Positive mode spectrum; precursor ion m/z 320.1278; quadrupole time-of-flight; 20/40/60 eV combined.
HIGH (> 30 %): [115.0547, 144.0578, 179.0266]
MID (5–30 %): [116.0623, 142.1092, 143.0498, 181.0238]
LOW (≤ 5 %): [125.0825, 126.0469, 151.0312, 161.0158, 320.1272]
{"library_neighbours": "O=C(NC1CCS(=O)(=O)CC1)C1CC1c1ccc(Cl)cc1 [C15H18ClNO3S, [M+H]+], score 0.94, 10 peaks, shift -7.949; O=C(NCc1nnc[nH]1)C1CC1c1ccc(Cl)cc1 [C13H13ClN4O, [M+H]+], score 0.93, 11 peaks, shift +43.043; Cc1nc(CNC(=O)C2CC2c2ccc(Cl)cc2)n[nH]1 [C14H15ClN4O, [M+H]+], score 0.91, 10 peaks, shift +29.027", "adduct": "[M+H]+", "candidate_formulas": "C15H18ClN5O (+1.7 ppm), C14H18N5O2P (+2.2 ppm), C13H23ClN3O2P (-3.5 ppm), C14H22ClNO5 (+5.9 ppm), C12H22ClN5OS (-8.9 ppm); 49 CHNOPSFCl formulas within 10 ppm", "formula": "C15H18ClN5O", "groups": "amide; benzene ring; aryl chloride", "smiles": "CCCC(NC(=O)C1CC1c1cccc(Cl)c1)c1nnn[nH]1", "name": "2-(3-chlorophenyl)-N-[1-(1H-1,2,3,4-tetrazol-5-yl)butyl]cyclopropane-1-carboxamide"}
